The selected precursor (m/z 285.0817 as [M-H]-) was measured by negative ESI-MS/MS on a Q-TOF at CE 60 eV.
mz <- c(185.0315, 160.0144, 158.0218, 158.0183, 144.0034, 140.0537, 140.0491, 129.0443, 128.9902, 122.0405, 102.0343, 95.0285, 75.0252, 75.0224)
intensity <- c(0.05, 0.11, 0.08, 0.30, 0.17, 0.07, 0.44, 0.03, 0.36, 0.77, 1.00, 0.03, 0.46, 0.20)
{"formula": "C13H16ClFN2O2", "fragments": "158.0183 C7H6ClFN-; 144.0034 C6H4ClFN-; 128.9902 C6H3ClF-; 122.0405 C7H5FN-; 102.0343 C7H4N-; 75.0224 C6H3-", "smiles": "CC(O)C(=O)NC1CCN(c2ccc(Cl)c(F)c2)C1"}
